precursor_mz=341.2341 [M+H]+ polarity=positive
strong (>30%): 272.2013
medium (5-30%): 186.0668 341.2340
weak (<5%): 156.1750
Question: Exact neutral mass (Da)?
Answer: 340.2263
Question: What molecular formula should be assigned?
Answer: C20H28N4O
Question: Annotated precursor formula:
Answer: C20H29N4O+
Question: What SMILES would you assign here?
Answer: CCC1(CC)CCCN(C(=O)c2ccccc2Cn2cncn2)CC1
Question: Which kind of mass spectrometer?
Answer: Bruker timsTOF Pro 2
Question: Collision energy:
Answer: 20 eV
Question: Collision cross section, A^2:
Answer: 188.4
